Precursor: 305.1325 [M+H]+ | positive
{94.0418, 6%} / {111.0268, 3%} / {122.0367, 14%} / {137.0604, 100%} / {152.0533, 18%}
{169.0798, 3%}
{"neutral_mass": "304.1245", "formula": "C16H20N2O2S", "groups": "phenol; methoxy; tertiary amine; benzene ring; pyrrolidine; thiazole", "smiles": "COc1cc(CN2CCCC2c2csc(C)n2)ccc1O", "instrument": "Bruker timsTOF Pro 2", "collision_energy": "40 eV", "ccs": "171.4"}
